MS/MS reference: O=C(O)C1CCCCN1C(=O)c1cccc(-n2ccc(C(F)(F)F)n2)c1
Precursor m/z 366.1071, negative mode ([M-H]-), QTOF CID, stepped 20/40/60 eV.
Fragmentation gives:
115.042 5
116.050 4
135.017 25
199.124 16
211.049 6
225.103 10
227.119 99
252.114 3
320.101 10
322.117 21
366.108 100
Collision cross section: 182.7
